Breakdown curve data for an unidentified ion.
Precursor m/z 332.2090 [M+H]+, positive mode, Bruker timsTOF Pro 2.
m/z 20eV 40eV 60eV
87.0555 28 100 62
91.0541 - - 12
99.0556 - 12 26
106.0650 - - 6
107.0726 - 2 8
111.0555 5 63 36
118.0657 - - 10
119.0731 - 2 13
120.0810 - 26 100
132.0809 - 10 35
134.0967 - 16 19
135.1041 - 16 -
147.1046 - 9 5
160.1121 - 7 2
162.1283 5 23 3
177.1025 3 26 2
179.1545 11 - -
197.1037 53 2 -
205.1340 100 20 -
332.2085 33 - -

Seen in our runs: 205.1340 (C12H17N2O+) tops the low-energy scan, 120.0810 (C8H10N+) tops the high-energy scan.
{"fragments": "205.1340 C12H17N2O+, 197.1037 C8H13N4O2+, 179.1545 C11H19N2+, 177.1025 C10H13N2O+, 162.1283 C11H16N+, 135.1041 C9H13N+, 134.0967 C9H12N+, 132.0809 C9H10N+", "formula": "C17H25N5O2", "smiles": "CCN(CCNC(=O)NCCc1nc(C)no1)c1cccc(C)c1"}
